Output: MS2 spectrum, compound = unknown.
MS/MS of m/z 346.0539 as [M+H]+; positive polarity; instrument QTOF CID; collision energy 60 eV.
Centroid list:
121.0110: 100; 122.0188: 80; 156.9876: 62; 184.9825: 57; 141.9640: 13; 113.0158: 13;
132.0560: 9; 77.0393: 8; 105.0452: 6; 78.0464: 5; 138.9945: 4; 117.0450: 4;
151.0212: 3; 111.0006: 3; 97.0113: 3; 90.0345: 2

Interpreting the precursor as [M+H]+ gives M = 346.0539 - 1.0073, i.e. 345.0466 Da.
Of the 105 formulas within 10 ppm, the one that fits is C15H12ClN5OS (+4.4 ppm, RDBE 12).
Main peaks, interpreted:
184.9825 C8H6ClOS+, loss of C7H7N5
156.9876 C7H6ClS+, loss of C8H7N5O
141.9640 C6H3ClS+, loss of C9H10N5O
122.0188 C7H6S+, loss of C8H7ClN5O
121.0110 C7H5S+, loss of C8H8ClN5O
Putative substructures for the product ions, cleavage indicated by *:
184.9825 *C(=O)c1cc(SC)ccc1Cl
156.9876 *c1cc(SC)ccc1Cl
141.9640 *Sc1ccc(Cl)c(*)c1
122.0188 *c1ccc(SC)cc1*
Output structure CSc1ccc(Cl)c(C(=O)Nc2ccc(-c3nnn[nH]3)cc2)c1, formula C15H12ClN5OS.
